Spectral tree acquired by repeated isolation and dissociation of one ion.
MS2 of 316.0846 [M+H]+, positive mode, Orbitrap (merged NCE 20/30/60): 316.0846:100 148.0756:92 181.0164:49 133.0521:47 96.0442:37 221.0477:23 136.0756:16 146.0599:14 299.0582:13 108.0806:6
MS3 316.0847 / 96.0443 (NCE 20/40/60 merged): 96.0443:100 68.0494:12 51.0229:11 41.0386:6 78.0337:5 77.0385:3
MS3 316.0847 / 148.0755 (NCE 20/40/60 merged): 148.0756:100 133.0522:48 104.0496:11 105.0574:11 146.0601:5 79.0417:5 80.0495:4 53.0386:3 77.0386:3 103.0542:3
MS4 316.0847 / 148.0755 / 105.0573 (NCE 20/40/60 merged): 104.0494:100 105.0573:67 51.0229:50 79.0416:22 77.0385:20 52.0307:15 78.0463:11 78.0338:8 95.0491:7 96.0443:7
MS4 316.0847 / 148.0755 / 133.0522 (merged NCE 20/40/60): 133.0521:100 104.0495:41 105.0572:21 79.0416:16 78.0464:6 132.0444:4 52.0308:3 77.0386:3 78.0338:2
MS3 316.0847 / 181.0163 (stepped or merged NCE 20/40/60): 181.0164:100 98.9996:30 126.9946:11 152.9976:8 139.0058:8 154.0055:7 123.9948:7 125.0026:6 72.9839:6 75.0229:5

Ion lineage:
C16H15ClN3O2+, minus C11H9ClN2O gives C5H6NO+
C16H15ClN3O2+, minus C7H5ClN2O gives C9H10NO+, minus C2H3O gives C7H7N+
C16H15ClN3O2+, minus C7H5ClN2O gives C9H10NO+, minus CH3 gives C8H7NO+
C16H15ClN3O2+, minus C8H9NO gives C8H6ClN2O+
{"formula": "C16H14ClN3O2", "name": "5-chloro-2-{3-[(pyridin-3-yloxy)methyl]azetidin-1-yl}-1,3-benzoxazole", "smiles": "Clc1ccc2oc(N3CC(COc4cccnc4)C3)nc2c1"}
